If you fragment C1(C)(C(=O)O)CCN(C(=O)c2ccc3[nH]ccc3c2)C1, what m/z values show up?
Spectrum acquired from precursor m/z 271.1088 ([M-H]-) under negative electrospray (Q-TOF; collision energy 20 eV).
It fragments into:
Strong (above 30% of base peak): [271.108 227.119]
Medium (5-30%): [159.056 171.056]
CCS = 183.8
